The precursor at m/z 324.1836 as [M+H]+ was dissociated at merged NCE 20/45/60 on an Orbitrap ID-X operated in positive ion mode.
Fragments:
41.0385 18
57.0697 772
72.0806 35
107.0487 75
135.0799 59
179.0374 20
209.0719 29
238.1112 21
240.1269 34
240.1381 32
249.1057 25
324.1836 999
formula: C17H26ClN3O
groups: amide; tertiary amine; aniline nitrogen; benzene ring; piperazine; aryl chloride
smiles: CCN1CCN(c2c(Cl)cccc2NC(=O)C(C)(C)C)CC1
